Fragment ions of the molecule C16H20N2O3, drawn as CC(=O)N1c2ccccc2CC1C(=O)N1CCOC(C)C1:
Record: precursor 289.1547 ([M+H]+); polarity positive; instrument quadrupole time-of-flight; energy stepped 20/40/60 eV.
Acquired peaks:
Peak|Product m/z|norm. int. (%)
1|91.0541|11
2|118.0651|100
3|160.0760|21
4|188.0720|9
Collision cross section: 162.6
